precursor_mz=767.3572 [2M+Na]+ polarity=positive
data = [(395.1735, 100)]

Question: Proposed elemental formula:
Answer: C24H24N2O2
Question: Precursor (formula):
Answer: C48H48N4NaO4+
Question: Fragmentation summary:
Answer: 395.1735 C24H24N2NaO2+
Question: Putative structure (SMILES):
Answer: CN(Cc1ccccc1)C(=O)CC(NC(=O)c1ccccc1)c1ccccc1
Question: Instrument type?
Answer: Bruker timsTOF Pro 2
Question: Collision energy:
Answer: 60 eV
Question: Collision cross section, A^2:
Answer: 281.6
